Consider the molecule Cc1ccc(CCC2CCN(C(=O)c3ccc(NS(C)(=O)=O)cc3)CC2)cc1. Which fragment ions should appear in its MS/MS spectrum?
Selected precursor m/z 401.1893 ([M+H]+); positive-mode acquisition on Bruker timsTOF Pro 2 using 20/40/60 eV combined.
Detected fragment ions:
m/z        int        assignment
--------------------------------
91.0430    6          C6H5N+
92.0501    4          C6H6N+
105.0704   8          C8H9+
119.0371   21         C7H5NO+
120.0449   48         C7H6NO+
198.0227   51         C8H8NO3S+
204.1260   3          C12H16N2O+
204.1754   6          C14H22N+
217.1342   3          C13H17N2O+
321.1971   5          C21H25N2O+
322.2040   3          C21H26N2O+
401.1915   100        C22H29N2O3S+
